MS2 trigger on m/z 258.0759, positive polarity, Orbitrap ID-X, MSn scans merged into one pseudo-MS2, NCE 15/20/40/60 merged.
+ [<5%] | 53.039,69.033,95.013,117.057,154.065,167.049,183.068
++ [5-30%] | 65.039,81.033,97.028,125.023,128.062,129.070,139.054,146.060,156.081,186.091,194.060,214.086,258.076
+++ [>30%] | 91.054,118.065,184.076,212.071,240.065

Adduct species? [M+H]+. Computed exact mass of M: 257.0688. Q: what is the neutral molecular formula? C14H11NO4. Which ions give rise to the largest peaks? 240.065 C14H10NO3+, 212.071 C13H10NO2+, 184.076 C12H10NO+, 118.065 C8H8N+, 91.054 C7H7+. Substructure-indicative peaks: 91.054 = benzyl/tropylium. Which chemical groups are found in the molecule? carboxylic acid; lactam; benzene ring; furan. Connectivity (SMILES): N1(Cc2ccoc2C(=O)O)C(=O)Cc2ccccc21.
